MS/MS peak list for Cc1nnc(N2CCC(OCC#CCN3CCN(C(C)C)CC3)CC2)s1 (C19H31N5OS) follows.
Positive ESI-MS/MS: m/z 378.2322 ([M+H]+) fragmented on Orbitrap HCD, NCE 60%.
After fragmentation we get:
data <- data.frame(mz = c(56.049, 58.065, 70.065, 84.080, 98.083, 127.122, 234.102, 235.086, 235.111, 237.102, 251.117, 263.105, 278.129),
  intensity = c(86, 107, 757, 745, 142, 1000, 80, 227, 119, 83, 64, 331, 933))
